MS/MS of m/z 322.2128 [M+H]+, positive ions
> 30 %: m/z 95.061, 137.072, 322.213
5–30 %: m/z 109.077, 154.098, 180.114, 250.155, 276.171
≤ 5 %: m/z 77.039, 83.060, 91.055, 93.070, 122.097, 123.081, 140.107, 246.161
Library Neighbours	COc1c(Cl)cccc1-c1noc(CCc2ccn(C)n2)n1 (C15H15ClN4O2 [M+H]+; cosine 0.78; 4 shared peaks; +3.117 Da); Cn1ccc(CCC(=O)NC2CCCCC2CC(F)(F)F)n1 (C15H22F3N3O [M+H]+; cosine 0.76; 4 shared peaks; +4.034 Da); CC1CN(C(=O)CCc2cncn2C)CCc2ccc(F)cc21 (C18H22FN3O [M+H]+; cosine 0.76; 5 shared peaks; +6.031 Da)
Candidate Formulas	C17H27N3O3 (+0.9 ppm), C12H28ClN7O (+3.5 ppm), C15H32NO4P (-4.3 ppm), C17H27F4N (-7.6 ppm); 15 CHNOPSFCl formulas within 10 ppm
Formula	C17H27N3O3
Precursor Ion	C17H28N3O3+
Fragments	276.171 C15H22N3O2+; 180.114 C9H14N3O+; 137.072 C7H9N2O+; 109.077 C6H9N2+; 95.061 C5H7N2+
Groups	amide, imidazole
Smiles	Cn1cncc1CCC(=O)NC1CC(OCC)C12CCOCC2
Instrument	Bruker timsTOF Pro 2
Collision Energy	20/40/60 eV combined
Ccs	174.2
